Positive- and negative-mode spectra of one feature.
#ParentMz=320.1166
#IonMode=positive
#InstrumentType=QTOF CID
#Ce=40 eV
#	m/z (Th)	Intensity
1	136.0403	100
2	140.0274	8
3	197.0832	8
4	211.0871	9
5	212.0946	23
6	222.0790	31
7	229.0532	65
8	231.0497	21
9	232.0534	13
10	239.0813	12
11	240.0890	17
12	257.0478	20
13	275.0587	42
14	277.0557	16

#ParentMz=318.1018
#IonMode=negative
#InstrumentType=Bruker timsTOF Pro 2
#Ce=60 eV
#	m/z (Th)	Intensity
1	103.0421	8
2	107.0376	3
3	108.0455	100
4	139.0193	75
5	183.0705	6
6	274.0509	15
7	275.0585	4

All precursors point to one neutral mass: 319.1093 from 320.1166 as [M+H]+, 319.1091 from 318.1018 as [M-H]-.
Molecular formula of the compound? C16H18ClN3O2. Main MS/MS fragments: from the [M+H]+ precursor, 275.0587 C14H12ClN2O2+; 257.0478 C14H10ClN2O+; 239.0813 C14H11N2O2+; 229.0532 C13H10ClN2+; 136.0403 C7H6NO2+. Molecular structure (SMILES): Cc1ccc(C(=O)Nc2ccc(Cl)c(CN(C)C)c2)c(=O)[nH]1.
